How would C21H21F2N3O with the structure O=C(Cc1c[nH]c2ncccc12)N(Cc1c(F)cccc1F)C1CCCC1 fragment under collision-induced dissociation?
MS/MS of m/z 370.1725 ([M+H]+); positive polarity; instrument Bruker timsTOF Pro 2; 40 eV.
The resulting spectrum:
mid-size peaks, 5-30% | 127.0361, 133.0762, 210.1096
big peaks, 30-100% | 131.0613, 132.0687, 159.0561, 302.1109, 370.1738
CCS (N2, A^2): 192.3
